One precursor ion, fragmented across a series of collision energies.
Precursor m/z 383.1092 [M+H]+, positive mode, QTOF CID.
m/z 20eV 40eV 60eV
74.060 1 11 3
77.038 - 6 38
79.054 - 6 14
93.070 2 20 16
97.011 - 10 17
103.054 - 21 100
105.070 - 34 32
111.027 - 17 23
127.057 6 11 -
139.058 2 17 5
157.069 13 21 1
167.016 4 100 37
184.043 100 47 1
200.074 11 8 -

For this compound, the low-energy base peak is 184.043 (C8H10NO2S+) and the high-energy base peak is 103.054 (C8H7+).
Question: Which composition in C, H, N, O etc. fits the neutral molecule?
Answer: C17H22N2O4S2
Question: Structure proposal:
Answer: O=C(NC1CCOC2(CCSC2)C1)NC1CS(=O)(=O)c2ccccc21
Question: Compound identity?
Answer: 3-(1,1-dioxo-2,3-dihydro-1lambda6-benzothiophen-3-yl)-1-{6-oxa-2-thiaspiro[4.5]decan-9-yl}urea
